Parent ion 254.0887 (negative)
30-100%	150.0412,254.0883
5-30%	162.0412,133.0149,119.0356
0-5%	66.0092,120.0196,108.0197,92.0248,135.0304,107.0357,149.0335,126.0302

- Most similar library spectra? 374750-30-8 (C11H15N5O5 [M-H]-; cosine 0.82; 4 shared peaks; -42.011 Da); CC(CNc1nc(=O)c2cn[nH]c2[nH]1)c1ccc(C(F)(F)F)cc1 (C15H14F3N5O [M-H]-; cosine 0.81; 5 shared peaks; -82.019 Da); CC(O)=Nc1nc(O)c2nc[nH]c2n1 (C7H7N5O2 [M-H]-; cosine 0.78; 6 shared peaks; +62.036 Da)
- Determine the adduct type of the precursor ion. [M-H]-
- Elemental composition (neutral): C9H13N5O4
- Groups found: alcohol, imidazole, pyrimidine
- Compound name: Ganciclovir
- Suggested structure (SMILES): Nc1nc(=O)c2ncn(COC(CO)CO)c2[nH]1
- Natural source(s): Homo sapiens, Acremonium persicinum
- MS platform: Orbitrap ID-X
- Collision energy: NCE 30%
